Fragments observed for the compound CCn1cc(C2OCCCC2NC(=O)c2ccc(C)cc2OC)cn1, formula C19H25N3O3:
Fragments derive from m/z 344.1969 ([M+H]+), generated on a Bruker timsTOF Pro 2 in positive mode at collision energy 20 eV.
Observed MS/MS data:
S [over 30%]: 149.0604 [C9H9O2+],179.1187 [C10H15N2O+] | M [5 to 30%]: 166.0869 [C9H12NO2+],344.1976 [C19H26N3O3+] | W [up to 5%]: 178.1347 [C10H16N3+],248.1289 [C14H18NO3+]
CCS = 186.1
